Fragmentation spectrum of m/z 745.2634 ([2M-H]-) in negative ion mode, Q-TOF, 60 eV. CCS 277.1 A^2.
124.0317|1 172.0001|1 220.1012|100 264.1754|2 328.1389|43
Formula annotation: C17H24FNO5S. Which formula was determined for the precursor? C34H47F2N2O10S2-. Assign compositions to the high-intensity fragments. 328.1389 C16H23FNO3S-, 220.1012 C9H18NO3S-. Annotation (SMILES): Cc1cc(C(=O)O)c(F)c(S(=O)(=O)N2CCC(OCC(C)C)CC2)c1.
